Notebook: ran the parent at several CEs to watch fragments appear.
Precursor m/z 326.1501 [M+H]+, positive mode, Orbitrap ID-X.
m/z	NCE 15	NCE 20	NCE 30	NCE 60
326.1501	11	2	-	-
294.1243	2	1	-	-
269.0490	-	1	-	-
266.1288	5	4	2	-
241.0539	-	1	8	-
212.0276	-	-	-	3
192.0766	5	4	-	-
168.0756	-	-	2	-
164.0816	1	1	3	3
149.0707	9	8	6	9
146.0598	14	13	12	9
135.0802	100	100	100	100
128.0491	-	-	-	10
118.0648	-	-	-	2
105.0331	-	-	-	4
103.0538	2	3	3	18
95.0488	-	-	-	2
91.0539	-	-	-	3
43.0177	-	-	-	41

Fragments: 135.0802 C9H11O+; 103.0538 C8H7+
Formula: C18H19N3O3
Smiles: COC(C)(c1ccccc1)c1nc(-c2ccc(C)n(C)c2=O)no1
